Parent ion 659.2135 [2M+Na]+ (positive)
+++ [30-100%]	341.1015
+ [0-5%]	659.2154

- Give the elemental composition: C18H14N4O2
- MS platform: Bruker timsTOF Pro 2
- Collision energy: 20 eV
- CCS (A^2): 249.9
